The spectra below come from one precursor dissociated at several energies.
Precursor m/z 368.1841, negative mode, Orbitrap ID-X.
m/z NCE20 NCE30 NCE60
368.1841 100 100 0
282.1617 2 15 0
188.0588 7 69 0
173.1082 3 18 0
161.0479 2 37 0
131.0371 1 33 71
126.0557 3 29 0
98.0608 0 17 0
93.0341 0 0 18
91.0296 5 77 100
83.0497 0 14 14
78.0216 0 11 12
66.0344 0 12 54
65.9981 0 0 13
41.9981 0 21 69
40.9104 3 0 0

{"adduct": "[M-H]-", "formula": "C18H23N7O2", "smiles": "O=C(NCC12CCCC1CN(c1ccc3nnnn3n1)C2)C1=CCOCC1"}
